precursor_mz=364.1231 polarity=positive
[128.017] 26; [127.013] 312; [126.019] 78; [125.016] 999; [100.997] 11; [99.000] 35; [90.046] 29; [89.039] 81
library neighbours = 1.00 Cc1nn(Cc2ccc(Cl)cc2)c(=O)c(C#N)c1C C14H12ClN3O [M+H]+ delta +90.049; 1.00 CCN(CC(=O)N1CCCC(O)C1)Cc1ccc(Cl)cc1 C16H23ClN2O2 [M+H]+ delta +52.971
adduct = [M+H]+
neutral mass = 363.1150
formula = C18H19ClFN3O2
fragments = 89.039 C7H5+
groups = amide, tertiary amine, benzene ring, aryl fluoride, aryl chloride
name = 2-{[(2-chlorophenyl)methyl](methyl)amino}-N-{[(4-fluorophenyl)carbamoyl]methyl}acetamide
smiles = CN(CC(=O)NCC(=O)Nc1ccc(F)cc1)Cc1ccccc1Cl
instrument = Bruker timsTOF Pro 2
collision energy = 60 eV
ccs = 190.2
